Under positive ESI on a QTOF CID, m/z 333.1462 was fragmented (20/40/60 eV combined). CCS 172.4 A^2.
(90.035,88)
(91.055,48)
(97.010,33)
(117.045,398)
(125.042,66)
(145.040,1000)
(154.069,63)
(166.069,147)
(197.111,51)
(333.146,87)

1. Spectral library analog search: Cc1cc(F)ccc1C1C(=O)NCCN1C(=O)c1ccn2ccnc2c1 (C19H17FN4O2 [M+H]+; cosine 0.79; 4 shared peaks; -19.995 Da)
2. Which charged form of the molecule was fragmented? [M+H]+
3. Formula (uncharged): C18H16N6O
4. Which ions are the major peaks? 145.040 C8H5N2O+, 117.045 C7H5N2+, 90.035 C6H4N+
5. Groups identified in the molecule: amide, nitrile, benzene ring, pyridine, piperazine, imidazole
6. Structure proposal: c12ccc(C(=O)N3CCN(c4ccc(C#N)cn4)CC3)cc1nc[nH]2
